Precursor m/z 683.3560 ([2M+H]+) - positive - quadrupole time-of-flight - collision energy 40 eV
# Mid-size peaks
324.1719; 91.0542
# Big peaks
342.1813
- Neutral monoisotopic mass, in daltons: 341.1739
- Which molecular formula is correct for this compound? C19H23N3O3
- Annotate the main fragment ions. 342.1813 C19H24N3O3+; 324.1719 C19H22N3O2+; 91.0542 C7H7+
- Identify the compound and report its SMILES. Cn1nc2c(cc1=O)CN(C(=O)C(C)(O)CCc1ccccc1)CC2
- Substance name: 6-(2-hydroxy-2-methyl-4-phenylbutanoyl)-2-methyl-2H,3H,5H,6H,7H,8H-pyrido[4,3-c]pyridazin-3-one
